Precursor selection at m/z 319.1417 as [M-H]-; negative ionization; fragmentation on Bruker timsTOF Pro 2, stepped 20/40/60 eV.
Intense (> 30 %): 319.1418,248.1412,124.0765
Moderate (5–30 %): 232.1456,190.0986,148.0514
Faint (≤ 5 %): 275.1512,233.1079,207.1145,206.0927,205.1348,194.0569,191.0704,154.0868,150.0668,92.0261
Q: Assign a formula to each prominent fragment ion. 148.0514 C7H6N3O-; 124.0765 C7H10NO-
From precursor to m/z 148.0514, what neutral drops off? C8H13NO3
Elemental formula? C15H20N4O4
Which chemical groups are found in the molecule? carboxylic acid, amide, pyrazole
In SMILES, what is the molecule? CC(C)(C(=O)O)n1cc(NC(=O)c2cc(C(C)(C)C)on2)cn1
Identified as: 2-[4-(5-tert-butyl-1,2-oxazole-3-amido)-1H-pyrazol-1-yl]-2-methylpropanoic acid
